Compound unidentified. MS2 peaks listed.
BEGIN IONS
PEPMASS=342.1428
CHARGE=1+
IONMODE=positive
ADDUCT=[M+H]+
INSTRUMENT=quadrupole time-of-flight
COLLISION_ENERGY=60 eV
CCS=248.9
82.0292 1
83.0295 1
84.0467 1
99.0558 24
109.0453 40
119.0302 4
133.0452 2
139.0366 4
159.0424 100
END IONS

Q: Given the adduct [M+H]+, what is the neutral mass? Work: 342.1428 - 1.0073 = 341.1355 Da.
Candidate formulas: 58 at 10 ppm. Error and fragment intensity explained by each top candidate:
C16H18F3N3O2 +1.2 ppm, 99%
C11H16FN9O3 -1.4 ppm, 99%
C19H17F2N3O +4.6 ppm, 99%
C16H21F2N3OS -5.3 ppm, 99%
C16H18F3N3O2 and C11H16FN9O3 explain the fragments about equally well. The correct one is C16H18F3N3O2 (+1.2 ppm, RDBE 8).
Fragment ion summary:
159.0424 C8H6F3+, loss of C8H13N3O2
109.0453 C7H6F+, loss of C9H13F2N3O2
99.0558 C4H7N2O+, loss of C12H12F3NO
Give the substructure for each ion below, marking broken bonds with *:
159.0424 *Cc1ccc(C(F)(F)F)cc1
99.0558 *C1(NC(N)=O)CC1
Assigned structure NC(=O)NC1(C(=O)N(Cc2ccc(C(F)(F)F)cc2)C2CC2)CC1; molecular formula C16H18F3N3O2.
